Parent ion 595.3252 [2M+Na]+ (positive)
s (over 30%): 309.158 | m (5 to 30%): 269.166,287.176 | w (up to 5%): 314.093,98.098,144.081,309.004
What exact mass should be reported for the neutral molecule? 286.1681
Provide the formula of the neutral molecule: C17H22N2O2
Which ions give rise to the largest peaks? 309.158 C17H22N2NaO2+; 269.166 C17H21N2O+
What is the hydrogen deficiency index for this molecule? 8
What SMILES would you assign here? Cc1ccc2c(CC(=O)NCC3CCCC3O)c[nH]c2c1
Instrument: Bruker timsTOF Pro 2
Collision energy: 40 eV
Collision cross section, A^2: 240.2
